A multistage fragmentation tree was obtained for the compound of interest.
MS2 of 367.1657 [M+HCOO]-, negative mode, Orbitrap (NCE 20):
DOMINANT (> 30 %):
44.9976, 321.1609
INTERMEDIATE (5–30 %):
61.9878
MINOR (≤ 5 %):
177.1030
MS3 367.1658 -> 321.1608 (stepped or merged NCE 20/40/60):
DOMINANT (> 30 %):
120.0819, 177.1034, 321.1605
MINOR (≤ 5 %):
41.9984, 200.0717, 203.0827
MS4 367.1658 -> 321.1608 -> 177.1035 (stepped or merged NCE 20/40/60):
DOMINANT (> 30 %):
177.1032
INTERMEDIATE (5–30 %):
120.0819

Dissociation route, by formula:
C21H23N2O4- -(CH2O2)-> C20H21N2O2- -(C10H8O)-> C10H13N2O-
Formula	C20H22N2O2
Smiles	Cc1ccc(NC(=O)CN2CC(c3ccccc3)CC2=O)cc1C
Name	N-(3,4-dimethylphenyl)-2-(2-oxo-4-phenyl-1-pyrrolidinyl)acetamide
